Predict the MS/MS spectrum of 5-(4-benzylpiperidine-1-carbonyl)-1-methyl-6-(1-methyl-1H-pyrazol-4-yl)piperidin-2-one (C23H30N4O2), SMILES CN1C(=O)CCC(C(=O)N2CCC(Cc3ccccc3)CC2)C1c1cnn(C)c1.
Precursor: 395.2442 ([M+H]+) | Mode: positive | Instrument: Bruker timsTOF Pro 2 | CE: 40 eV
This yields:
BIG PEAKS, 30-100% | 178.0978 [C9H12N3O+], 220.1084 [C11H14N3O2+], 192.1135 [C10H14N3O+], 189.0663 [C10H9N2O2+], 147.0558 [C8H7N2O+], 124.0873 [C6H10N3+]
MID-SIZE PEAKS, 5-30% | 121.0765 [C7H9N2+], 135.0558 [C7H7N2O+], 176.1440 [C12H18N+], 91.0548 [C7H7+], 161.0713 [C9H9N2O+], 133.0763 [C8H9N2+]
Collision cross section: 204.2
